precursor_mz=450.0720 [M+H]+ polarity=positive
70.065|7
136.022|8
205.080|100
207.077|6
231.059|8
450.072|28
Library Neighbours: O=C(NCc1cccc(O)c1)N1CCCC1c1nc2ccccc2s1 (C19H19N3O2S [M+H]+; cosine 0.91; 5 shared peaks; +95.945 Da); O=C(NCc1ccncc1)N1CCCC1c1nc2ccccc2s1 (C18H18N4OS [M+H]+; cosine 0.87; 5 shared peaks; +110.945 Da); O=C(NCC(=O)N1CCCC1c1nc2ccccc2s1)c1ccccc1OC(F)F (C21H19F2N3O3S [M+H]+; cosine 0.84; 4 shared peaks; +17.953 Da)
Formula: C20H20ClN3O3S2
Precursor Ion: C20H21ClN3O3S2+
Fragments: 231.059 C12H11N2OS+, 205.080 C11H13N2S+, 136.022 C7H6NS+, 70.065 C4H8N+
Groups: sulfone, urea, benzene ring, pyrrolidine, thiazole, aryl chloride
Smiles: CS(=O)(=O)c1ccc(CNC(=O)N2CCCC2c2nc3ccccc3s2)cc1Cl
Instrument: Bruker timsTOF Pro 2
Collision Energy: 20 eV
Ccs: 191.9
